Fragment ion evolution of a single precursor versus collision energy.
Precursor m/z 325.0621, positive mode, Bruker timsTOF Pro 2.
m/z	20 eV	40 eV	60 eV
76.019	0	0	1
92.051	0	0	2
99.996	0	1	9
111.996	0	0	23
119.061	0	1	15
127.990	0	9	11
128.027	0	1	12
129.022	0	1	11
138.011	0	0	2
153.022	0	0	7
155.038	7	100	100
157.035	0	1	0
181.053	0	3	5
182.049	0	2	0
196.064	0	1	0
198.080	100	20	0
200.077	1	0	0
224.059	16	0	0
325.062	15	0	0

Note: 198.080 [C9H13ClN3+] is the top peak at low CE, replaced by 155.038 [C7H8ClN2+] once the energy is high.
ADDUCT	[M+H]+
FRAGMENTS	224.059 C10H11ClN3O+, 198.080 C9H13ClN3+, 155.038 C7H8ClN2+, 129.022 C5H6ClN2+, 127.990 C5H3ClNO+, 111.996 C5H3ClN+
FORMULA	C14H14Cl2N4O
SMILES	Clc1cccnc1N1CCN(C(=O)c2cc(Cl)c[nH]2)CC1
